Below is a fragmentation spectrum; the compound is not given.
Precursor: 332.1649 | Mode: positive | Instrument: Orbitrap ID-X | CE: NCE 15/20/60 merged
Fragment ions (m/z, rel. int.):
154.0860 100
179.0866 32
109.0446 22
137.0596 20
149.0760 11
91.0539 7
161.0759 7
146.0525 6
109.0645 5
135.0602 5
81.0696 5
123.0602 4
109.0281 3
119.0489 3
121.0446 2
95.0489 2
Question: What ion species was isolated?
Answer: [M+H]+
Question: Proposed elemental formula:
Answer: C19H22FNO3
Question: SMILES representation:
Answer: CC(C)c1ccoc1C(=O)NC1(c2cccc(F)c2)CCOCC1
